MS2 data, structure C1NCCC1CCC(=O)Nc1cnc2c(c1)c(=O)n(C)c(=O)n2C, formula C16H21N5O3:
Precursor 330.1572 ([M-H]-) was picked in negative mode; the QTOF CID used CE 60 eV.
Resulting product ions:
strong (>30%): 160.0150 190.0490
medium (5-30%): 217.0365
weak (<5%): 106.0174 205.0724 230.0444 330.1534
